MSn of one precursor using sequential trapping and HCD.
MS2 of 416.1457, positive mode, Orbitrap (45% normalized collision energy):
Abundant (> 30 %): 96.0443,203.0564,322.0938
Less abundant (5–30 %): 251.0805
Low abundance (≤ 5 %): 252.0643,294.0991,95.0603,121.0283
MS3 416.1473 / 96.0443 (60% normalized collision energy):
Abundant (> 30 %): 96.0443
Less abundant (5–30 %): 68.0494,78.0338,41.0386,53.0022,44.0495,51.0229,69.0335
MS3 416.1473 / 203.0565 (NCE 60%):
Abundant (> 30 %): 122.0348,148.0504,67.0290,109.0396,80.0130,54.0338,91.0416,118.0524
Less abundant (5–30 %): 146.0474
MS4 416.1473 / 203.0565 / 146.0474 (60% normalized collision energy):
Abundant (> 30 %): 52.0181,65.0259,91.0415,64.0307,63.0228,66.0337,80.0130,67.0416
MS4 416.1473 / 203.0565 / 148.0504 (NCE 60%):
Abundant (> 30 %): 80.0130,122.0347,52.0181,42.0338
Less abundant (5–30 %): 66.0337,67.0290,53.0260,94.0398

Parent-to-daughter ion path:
C21H18N7O3+, minus C12H11N3O gives C9H7N4O2+, minus CHN2O gives C8H6N2O+
C21H18N7O3+, minus C12H11N3O gives C9H7N4O2+, minus C2HNO gives C7H6N3O+
- The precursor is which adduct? [M+H]+
- What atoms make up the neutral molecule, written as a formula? C21H17N7O3
- Assigned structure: Cc1c(C(=O)Nc2cccc(C(=O)Nc3ccncc3)c2)cnn1-c1ccc(=O)[nH]n1
